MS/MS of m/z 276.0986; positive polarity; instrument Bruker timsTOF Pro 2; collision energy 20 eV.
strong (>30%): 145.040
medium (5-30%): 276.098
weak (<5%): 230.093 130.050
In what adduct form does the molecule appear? [M+H]+. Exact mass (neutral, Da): 275.0906. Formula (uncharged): C13H13N3O4. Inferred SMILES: O=C(O)C1CN(C(=O)c2cnn3ccccc23)CCO1.
